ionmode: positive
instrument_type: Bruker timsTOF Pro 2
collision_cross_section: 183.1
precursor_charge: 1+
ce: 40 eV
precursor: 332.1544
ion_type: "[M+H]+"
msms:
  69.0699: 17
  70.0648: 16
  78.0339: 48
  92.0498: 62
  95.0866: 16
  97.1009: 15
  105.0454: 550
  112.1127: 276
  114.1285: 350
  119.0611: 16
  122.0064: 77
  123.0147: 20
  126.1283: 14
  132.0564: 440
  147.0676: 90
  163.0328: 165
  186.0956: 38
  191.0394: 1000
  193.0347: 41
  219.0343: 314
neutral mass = 331.1467
precursor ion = C16H22N5OS+
fragments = 219.0343 C9H7N4OS+; 191.0394 C8H7N4S+; 114.1285 C7H16N+
formula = C16H21N5OS
rdbe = 9
groups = amide; thioether; pyridine; piperidine
smiles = CC1CCCC(C)N1C(=O)CSc1n[nH]c(-c2ccccn2)n1
name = 1-(2,6-dimethylpiperidin-1-yl)-2-{[5-(pyridin-2-yl)-1H-1,2,4-triazol-3-yl]sulfanyl}ethan-1-one
